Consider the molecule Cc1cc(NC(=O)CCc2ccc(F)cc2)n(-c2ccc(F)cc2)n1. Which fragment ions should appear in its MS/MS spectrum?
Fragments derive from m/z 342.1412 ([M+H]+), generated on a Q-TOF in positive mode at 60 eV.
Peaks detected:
83.0296   13%
97.0448   14%
109.0453   28%
110.0407   24%
124.0558   100%
148.0562   15%
151.0674   39%
152.0646   15%
Ion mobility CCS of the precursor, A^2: 174.4
